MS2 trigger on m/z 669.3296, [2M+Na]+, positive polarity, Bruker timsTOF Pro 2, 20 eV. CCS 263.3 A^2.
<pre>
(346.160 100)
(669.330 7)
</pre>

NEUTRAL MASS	323.1697
FORMULA	C18H23F2NO2
